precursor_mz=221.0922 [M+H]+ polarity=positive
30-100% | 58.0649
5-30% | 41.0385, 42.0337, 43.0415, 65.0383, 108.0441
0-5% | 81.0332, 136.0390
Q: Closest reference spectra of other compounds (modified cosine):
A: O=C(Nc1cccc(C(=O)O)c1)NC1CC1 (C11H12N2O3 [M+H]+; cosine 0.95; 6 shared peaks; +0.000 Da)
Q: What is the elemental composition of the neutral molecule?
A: C11H12N2O3
Q: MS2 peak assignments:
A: 108.0441 C6H6NO+; 58.0649 C3H8N+; 43.0415 C2H5N+; 42.0337 C2H4N+; 41.0385 C3H5+
Q: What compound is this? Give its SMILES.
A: O=C(Nc1ccc(C(=O)O)cc1)NC1CC1
Q: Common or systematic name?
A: 4-[(cyclopropylcarbamoyl)amino]benzoic acid
Q: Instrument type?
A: Orbitrap ID-X
Q: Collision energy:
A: 60% (normalized)
